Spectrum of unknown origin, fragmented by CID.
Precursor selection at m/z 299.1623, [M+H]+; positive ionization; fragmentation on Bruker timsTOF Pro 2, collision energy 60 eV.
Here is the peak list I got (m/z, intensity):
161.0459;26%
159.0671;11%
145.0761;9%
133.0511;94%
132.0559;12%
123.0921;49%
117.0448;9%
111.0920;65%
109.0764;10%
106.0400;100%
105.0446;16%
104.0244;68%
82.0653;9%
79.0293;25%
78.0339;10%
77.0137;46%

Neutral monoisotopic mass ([M+H]+): 299.1623 - 1.0073 = 298.1550 Da
With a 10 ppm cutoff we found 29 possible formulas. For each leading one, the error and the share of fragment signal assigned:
C12H19FN6O2 -1.1 ppm, 93%
C15H18N6O +2.7 ppm, 100%
C13H23N4O2P -2.8 ppm, 93%
C14H23ClN4O -3.4 ppm, 59%
C12H22N6OS -8.6 ppm, 93%
The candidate C15H18N6O wins on explained fragment intensity; error +2.7 ppm, RDBE 10.
Top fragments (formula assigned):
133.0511 C6H5N4+, loss of C9H14N2O
123.0921 C7H11N2+, loss of C8H8N4O
111.0920 C6H11N2+, loss of C9H8N4O
106.0400 C5H4N3+, loss of C10H15N3O
104.0244 C5H2N3+, loss of C10H17N3O
Likely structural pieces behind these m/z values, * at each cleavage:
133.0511 *C(*)Nc1cnc(C#N)cn1
123.0921 *C(*)c1c(C)nn(C)c1C
111.0920 *c1c(C)nn(C)c1C
106.0400 *c1cnc(C#N)cn1
Answer: 5-{[(2R,3S)-2-(1,3,5-trimethyl-1H-pyrazol-4-yl)oxolan-3-yl]amino}pyrazine-2-carbonitrile; C15H18N6O; Cc1nn(C)c(C)c1C1OCCC1Nc1cnc(C#N)cn1
